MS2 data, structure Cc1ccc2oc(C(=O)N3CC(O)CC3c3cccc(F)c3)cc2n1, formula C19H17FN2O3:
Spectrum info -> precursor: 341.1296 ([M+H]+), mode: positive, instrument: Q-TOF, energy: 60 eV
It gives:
77.0395	19
79.0550	17
103.0551	4
104.0501	21
105.0578	16
106.0657	30
118.0294	5
133.0527	45
134.0606	100
146.0582	6
147.0655	5
160.0398	4
162.0556	7
162.0738	5
173.0715	4
CCS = 178.7
